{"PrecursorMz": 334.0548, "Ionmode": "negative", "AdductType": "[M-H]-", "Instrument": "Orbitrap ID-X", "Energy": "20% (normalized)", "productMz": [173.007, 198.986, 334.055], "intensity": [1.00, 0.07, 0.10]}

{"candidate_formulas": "C11H15ClFN5O2S (+0.5 ppm), C17H15F2NS2 (+2.0 ppm), C16H14FNO4S (-2.0 ppm), C9H17ClF2N3O4P (+2.2 ppm), C13H14N5O2PS (+4.5 ppm); 44 CHNOPSFCl formulas within 5 ppm", "formula": "C16H14FNO4S", "smiles": "CC(=O)c1cccc(NC(=O)CS(=O)(=O)c2ccc(F)cc2)c1"}
